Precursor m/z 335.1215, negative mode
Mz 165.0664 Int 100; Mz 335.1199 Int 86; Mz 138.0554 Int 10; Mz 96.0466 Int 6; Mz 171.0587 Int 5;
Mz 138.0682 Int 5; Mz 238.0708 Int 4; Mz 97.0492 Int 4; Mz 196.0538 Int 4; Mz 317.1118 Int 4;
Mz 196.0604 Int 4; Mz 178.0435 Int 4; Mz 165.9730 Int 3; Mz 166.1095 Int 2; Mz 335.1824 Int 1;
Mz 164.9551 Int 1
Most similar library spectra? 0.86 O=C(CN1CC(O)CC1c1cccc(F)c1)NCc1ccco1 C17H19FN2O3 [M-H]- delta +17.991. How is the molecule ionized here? [M-H]-. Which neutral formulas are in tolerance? C17H18F2N2O3 (+0.7 ppm), C20H20N2OS (-2.6 ppm), C20H17FN2O2 (+4.1 ppm); 63 CHNOPSFCl formulas within 10 ppm. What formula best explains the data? C17H18F2N2O3. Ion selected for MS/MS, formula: C17H17F2N2O3-. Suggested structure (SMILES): O=C(CN1CC(O)CC1c1ccc(F)c(F)c1)NCc1ccco1. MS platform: Bruker timsTOF Pro 2. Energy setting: 20 eV. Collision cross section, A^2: 177.5.
